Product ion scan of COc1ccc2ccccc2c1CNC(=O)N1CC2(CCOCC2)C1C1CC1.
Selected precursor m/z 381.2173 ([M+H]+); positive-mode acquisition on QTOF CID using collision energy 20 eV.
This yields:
- S >30%: 171.081; 194.118; 223.145
- M 5-30%: 151.112; 381.219
- W <5%: 107.086; 133.102; 176.108
Ion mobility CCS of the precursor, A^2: 193.4
